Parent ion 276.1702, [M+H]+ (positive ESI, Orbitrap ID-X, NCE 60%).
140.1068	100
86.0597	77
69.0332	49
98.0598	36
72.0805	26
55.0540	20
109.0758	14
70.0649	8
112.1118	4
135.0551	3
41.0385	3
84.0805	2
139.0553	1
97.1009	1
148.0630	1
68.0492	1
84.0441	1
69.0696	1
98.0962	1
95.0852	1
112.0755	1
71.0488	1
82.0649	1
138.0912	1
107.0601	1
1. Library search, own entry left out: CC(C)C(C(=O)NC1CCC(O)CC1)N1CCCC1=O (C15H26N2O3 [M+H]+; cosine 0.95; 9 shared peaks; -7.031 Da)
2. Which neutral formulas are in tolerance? C10H22ClN7 (+1.5 ppm), C15H21N3O2 (-1.6 ppm), C10H21F4N3O (+3.1 ppm), C8H18FN9O (+4.0 ppm), C8H21N9S (-4.1 ppm)
3. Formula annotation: C15H21N3O2
4. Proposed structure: Cc1ccncc1NC(=O)C(C(C)C)N1CCCC1=O
